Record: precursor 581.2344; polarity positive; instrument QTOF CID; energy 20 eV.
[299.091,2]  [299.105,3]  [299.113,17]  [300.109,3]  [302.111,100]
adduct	[2M+Na]+
formula	C13H17N3O4
